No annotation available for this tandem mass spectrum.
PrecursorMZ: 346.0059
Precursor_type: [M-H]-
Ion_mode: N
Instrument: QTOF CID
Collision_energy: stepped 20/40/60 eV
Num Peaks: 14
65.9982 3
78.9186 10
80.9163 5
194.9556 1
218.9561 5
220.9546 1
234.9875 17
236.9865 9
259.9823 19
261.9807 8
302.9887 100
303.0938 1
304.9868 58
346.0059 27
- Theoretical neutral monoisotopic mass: 347.0130
- Proposed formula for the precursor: C12H9BrN7O-
- Which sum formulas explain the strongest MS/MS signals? 259.9823 C11H7BrN3-; 234.9875 C10H8BrN2-; 218.9561 C9H4BrN2-; 78.9186 Br-
- Determine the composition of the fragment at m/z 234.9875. C10H8BrN2-
- Loss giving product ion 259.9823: CH2N4O
- Motif-indicating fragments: 78.9186 = bromide
- Molecular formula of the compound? C12H10BrN7O
- Anyone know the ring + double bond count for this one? 11
- What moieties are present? amide; benzene ring; pyrazole; aryl bromide
- Putative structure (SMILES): Cc1c(C(=O)Nc2nnn[nH]2)cnn1-c1cccc(Br)c1
- State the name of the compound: 1-(3-bromophenyl)-5-methyl-N-(1H-1,2,3,4-tetrazol-5-yl)-1H-pyrazole-4-carboxamide
